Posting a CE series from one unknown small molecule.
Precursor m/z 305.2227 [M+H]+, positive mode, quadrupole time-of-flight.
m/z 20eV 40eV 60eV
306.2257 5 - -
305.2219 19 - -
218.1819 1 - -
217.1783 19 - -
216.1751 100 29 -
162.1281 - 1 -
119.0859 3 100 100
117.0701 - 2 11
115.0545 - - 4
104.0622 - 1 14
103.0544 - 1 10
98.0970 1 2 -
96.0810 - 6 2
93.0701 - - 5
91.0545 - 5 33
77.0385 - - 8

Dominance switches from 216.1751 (C15H22N+) to 119.0859 (C9H11+) across the collision energy range.
Which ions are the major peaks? 216.1751 C15H22N+; 119.0859 C9H11+; 117.0701 C9H9+; 104.0622 C8H8+; 103.0544 C8H7+; 91.0545 C7H7+. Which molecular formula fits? C18H28N2O2. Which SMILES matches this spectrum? CCc1cccc(CN2CCCC(N(C)CC(=O)O)CC2)c1.
